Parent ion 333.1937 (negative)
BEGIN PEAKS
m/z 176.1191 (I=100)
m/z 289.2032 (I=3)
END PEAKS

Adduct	[M-H]-
Neutral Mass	334.2005
Formula	C17H26N4O3
Precursor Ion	C17H25N4O3-
Smiles	CC(C)CC(NC(=O)c1ccnc(N2CCN(C)CC2)c1)C(=O)O
Instrument	Bruker timsTOF Pro 2
Collision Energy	40 eV
Ccs	196.8
